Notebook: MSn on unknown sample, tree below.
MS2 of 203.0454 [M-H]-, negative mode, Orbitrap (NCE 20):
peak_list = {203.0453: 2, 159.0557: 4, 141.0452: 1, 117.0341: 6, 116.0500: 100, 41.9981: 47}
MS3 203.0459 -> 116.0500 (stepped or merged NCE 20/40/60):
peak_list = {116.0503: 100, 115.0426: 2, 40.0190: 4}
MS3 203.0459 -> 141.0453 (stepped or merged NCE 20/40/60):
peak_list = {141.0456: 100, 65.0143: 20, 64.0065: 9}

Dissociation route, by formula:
C10H7N2O3- -(C2HNO3)-> C8H6N-
C10H7N2O3- -(CH2O3)-> C9H5N2-
- Which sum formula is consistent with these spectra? C10H8N2O3
- Resolved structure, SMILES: O=C(O)C1=NNC(=O)C1c1ccccc1
